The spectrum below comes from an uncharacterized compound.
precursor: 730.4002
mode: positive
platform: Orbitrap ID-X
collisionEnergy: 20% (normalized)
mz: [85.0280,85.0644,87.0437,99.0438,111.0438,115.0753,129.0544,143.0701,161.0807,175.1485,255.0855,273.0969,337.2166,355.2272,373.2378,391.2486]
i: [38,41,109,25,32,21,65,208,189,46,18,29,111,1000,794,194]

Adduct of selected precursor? [M+NH4]+. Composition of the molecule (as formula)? C36H56O14. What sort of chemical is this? Lipids and lipid-like molecules > Steroids and steroid derivatives > Steroid lactones. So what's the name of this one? Acobioside a. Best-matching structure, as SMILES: COC1C(O)C(OC2CC(O)C3(C)C(CCC4C3CCC3(C)C(C5=CC(=O)OC5)CCC43O)C2)OC(C)C1OC1OC(CO)C(O)C(O)C1O. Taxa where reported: Acokanthera oblongifolia.
